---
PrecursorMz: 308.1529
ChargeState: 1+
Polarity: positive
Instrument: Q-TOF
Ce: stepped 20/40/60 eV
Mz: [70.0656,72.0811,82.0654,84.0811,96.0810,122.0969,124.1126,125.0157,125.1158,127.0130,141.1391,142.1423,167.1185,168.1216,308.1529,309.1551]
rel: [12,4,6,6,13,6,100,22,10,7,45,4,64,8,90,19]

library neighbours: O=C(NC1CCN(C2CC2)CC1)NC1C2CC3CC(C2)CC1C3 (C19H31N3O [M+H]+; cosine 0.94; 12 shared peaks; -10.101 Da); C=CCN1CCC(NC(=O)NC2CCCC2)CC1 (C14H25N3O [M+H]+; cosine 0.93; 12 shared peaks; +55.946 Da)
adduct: [M+H]+
formula: C16H22ClN3O
fragments: 167.1185 C9H15N2O+; 141.1391 C8H17N2+; 125.0157 C7H6Cl+; 124.1126 C8H14N+; 96.0810 C6H10N+
groups: tertiary amine, urea, benzene ring, piperidine, aryl chloride
name: 3-[(2-chlorophenyl)methyl]-1-(1-cyclopropylpiperidin-4-yl)urea
smiles: O=C(NCc1ccccc1Cl)NC1CCN(C2CC2)CC1
